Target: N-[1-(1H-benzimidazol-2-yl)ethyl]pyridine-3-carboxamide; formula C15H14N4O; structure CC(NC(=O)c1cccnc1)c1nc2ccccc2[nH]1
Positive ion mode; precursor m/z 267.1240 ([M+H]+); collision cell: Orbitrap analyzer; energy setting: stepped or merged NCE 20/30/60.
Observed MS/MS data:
strong (>30%): 145.0761 [C9H9N2+] 267.1243 [C15H15N4O+]
medium (5-30%): 92.0492 78.0335 [C5H4N+] 106.0287 [C6H4NO+]
weak (<5%): 119.0602 [C7H7N2+] 65.0383
